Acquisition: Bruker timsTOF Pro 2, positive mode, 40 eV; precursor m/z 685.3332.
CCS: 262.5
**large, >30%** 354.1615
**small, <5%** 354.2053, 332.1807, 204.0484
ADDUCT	[2M+Na]+
NEUTRAL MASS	331.1718
FORMULA	C18H25N3OS
